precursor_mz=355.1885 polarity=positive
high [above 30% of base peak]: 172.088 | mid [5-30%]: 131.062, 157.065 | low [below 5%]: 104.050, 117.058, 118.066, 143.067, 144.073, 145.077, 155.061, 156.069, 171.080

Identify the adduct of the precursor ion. [M+H]+. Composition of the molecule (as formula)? C18H22N6O2. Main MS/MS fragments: 172.088 C10H10N3+, 155.061 C10H7N2+, 145.077 C9H9N2+, 131.062 C8H7N2+. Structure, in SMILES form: Cc1noc(C2CN(Cc3cn(C)nc3-c3ccncc3)CC(C)O2)n1. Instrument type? Bruker timsTOF Pro 2. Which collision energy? 40 eV. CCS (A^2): 185.3.
